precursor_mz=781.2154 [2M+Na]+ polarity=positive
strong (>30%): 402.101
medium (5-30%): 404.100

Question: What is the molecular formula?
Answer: C18H22ClN3O2S
Question: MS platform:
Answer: Bruker timsTOF Pro 2
Question: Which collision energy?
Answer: 40 eV
Question: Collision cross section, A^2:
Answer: 250.7
